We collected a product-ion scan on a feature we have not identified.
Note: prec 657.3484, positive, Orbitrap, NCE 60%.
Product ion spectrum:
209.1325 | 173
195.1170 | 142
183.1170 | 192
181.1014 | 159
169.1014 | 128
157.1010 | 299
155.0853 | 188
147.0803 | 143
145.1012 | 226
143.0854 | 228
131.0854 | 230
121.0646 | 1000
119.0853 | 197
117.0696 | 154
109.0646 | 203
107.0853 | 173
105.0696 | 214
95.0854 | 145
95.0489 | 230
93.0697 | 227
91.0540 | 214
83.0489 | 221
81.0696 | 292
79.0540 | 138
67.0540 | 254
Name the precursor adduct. [M+H]+. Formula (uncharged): C33H52O13. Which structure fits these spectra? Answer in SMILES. CC(O)(C(=O)C1CC1(CO)COC1OC(CO)C(O)C(O)C1O)C1C(O)CC2C3CC=C4CC(O)CC(O)C4(C)C3C(O)CC21C.
